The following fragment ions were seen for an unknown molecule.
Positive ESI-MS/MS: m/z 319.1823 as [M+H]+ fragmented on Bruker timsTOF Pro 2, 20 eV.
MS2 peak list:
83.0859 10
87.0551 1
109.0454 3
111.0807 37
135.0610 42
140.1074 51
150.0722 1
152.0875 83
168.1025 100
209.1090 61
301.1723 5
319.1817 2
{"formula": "C18H23FN2O2", "smiles": "O=C(CC1CCCC1)NCC(=O)NC1CC1c1ccc(F)cc1"}
